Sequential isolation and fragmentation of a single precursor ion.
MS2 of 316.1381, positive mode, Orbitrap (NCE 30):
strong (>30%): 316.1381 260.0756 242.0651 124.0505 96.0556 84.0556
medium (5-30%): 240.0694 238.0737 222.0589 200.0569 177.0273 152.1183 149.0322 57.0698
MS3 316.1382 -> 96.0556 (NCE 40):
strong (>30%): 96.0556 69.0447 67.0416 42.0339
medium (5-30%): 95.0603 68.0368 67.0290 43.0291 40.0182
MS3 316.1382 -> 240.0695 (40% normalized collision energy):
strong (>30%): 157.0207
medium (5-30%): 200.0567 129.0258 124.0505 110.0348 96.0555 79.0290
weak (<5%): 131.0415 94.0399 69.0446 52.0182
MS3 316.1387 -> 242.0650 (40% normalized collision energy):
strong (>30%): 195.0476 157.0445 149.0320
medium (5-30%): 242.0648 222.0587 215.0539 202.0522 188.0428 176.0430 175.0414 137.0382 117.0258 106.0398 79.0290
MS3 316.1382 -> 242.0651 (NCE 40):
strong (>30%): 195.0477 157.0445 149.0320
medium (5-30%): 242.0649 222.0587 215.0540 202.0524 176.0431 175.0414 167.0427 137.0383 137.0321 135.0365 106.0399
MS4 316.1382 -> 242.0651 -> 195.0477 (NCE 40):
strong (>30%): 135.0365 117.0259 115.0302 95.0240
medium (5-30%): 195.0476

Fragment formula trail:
C13H17F3N5O+ -(C9H11F3N2O)-> C4H6N3+
C13H17F3N5O+ -(C4H9F)-> C9H8F2N5O+
C13H17F3N5O+ -(C4H10O)-> C9H7F3N5+ -(CH2FN)-> C8H5F2N4+
The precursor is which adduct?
[M+H]+
What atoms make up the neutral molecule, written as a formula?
C13H16F3N5O
Elucidated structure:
CCCCn1nccc1NC(=O)Cn1ccc(C(F)(F)F)n1
